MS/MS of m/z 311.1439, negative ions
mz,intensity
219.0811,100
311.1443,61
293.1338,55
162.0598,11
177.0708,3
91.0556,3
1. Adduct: [M-H]-
2. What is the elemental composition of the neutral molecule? C15H24N2O3S
3. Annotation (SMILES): CC1CCCN(S(=O)(=O)NCC(O)Cc2ccccc2)C1
4. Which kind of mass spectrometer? Bruker timsTOF Pro 2
5. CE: 20 eV
6. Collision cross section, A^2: 176.9
